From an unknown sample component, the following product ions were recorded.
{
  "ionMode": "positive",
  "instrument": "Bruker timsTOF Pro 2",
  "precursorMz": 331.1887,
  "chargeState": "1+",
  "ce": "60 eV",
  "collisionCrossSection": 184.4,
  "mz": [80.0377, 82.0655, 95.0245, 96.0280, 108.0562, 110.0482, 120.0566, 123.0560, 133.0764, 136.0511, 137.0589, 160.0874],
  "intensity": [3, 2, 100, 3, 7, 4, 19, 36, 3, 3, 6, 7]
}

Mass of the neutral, [M+H]+ basis: 331.1887 - 1.0073 = 330.1814 Da
Filtering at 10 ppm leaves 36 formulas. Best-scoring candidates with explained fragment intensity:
C16H22N6O2 +3.0 ppm, 98%
C11H23ClN10 +5.6 ppm, 95%
C17H31O2PS +9.6 ppm, 97%
Tie-break: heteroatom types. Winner C16H22N6O2 (+3.0 ppm, RDBE 9); runner-up C17H31O2PS needs more element kinds.
Main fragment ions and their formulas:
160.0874 C9H10N3+, loss of C7H13N3O2
123.0560 C6H7N2O+, loss of C10H16N4O
120.0566 C6H6N3+, loss of C10H17N3O2
108.0562 C5H6N3+, loss of C11H17N3O2
95.0245 C4H3N2O+, loss of C12H20N4O
Assign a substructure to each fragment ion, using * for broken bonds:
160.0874 *CC1CC(*)CN1c1ccncn1
123.0560 *C(=O)c1cnn(CC)c1
108.0562 *CN(*)c1ccncn1
95.0245 *C(=O)c1cnn(*)c1
Candidate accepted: CCn1cc(C(=O)NCC2CC(OC)CN2c2ccncn2)cn1, C16H22N6O2.
